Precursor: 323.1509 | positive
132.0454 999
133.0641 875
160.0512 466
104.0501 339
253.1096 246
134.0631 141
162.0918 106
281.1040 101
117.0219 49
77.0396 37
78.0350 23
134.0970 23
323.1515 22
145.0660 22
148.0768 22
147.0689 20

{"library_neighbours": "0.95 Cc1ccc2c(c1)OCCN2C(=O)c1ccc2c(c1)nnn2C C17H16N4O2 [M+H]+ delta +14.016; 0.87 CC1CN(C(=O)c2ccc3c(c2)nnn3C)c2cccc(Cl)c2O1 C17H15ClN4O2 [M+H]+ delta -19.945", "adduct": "[M+H]+", "candidate_formulas": "C11H18N10S (-0.1 ppm), C18H18N4O2 (+2.0 ppm), C15H22ClF3N2 (+3.9 ppm), C10H22N6O4S (+4.0 ppm); 39 CHNOPSFCl formulas within 10 ppm", "formula": "C18H18N4O2", "fragments": "281.1040 C15H13N4O2+, 253.1096 C14H13N4O+, 162.0918 C10H12NO+, 160.0512 C8H6N3O+, 133.0641 C9H9O+, 132.0454 C8H6NO+, 104.0501 C7H6N+, 77.0396 C6H5+", "diagnostic_ions": "77.0396 = phenyl", "smiles": "Cc1ccc2c(c1)OC(C)CN2C(=O)c1ccc2c(c1)nnn2C", "name": "2,7-dimethyl-4-(1-methyl-1H-1,2,3-benzotriazole-5-carbonyl)-3,4-dihydro-2H-1,4-benzoxazine", "instrument": "Bruker timsTOF Pro 2", "collision_energy": "40 eV", "ccs": "179.5"}
